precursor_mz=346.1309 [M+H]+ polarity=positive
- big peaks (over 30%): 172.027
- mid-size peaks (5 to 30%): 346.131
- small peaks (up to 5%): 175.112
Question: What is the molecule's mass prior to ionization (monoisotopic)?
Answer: 345.1244
Question: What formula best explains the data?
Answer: C18H20ClN3O2
Question: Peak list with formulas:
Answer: 172.027 C6H7ClN3O+
Question: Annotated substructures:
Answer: benzene ring; aryl chloride
Question: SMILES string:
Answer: CCOc1ccc(C2=CCN(c3cnn(C)c(=O)c3Cl)CC2)cc1
Question: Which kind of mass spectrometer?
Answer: Orbitrap ID-X
Question: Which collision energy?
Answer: NCE 20%
